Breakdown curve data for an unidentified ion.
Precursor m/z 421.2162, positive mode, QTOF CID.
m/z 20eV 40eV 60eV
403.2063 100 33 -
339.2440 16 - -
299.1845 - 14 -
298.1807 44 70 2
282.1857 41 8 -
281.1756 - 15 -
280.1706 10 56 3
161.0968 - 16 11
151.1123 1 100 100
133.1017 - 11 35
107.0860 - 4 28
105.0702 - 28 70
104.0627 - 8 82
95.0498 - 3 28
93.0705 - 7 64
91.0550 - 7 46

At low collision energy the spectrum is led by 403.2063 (C22H31N2O3S+); at high energy, 151.1123 (C10H15O+) takes over.
{"adduct": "[M+H]+", "fragments": "403.2063 C22H31N2O3S+, 298.1807 C19H24NO2+, 282.1857 C19H24NO+, 280.1706 C19H22NO+, 161.0968 C11H13O+, 151.1123 C10H15O+, 133.1017 C10H13+, 107.0860 C8H11+", "formula": "C22H32N2O4S", "smiles": "CC(C)NS(=O)(=O)Cc1ccc(CNC(=O)C23CC4CC(CC(O)(C4)C2)C3)cc1"}
